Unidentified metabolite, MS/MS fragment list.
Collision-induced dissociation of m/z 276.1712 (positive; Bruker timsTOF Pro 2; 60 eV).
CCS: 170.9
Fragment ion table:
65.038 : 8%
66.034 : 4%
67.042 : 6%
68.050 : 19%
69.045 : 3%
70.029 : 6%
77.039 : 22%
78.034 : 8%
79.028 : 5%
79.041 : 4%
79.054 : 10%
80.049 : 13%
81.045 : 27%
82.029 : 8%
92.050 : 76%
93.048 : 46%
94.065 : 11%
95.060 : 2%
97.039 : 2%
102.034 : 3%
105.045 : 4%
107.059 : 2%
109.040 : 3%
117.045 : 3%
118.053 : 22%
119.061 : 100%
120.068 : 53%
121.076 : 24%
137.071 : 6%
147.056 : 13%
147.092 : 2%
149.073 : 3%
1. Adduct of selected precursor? [M+H]+
2. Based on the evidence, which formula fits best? C15H21N3O2
3. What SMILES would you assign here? COCC1(CCNC(=O)c2cnc(C3CC3)nc2)CC1
